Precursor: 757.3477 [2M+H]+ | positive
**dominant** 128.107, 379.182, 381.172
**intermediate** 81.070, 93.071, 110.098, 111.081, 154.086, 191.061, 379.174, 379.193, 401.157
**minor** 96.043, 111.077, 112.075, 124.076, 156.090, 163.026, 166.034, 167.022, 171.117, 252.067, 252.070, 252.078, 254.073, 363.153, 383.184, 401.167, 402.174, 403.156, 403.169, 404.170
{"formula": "C20H27ClN2O3", "rdbe": "8", "smiles": "O=C(NCC1(c2cccc(Cl)c2)CCOCC1)N1CC(C2CCOC2)C1", "name": "N-{[4-(3-chlorophenyl)oxan-4-yl]methyl}-3-(oxolan-3-yl)azetidine-1-carboxamide", "instrument": "Bruker timsTOF Pro 2", "collision_energy": "60 eV", "ccs": "275.1"}
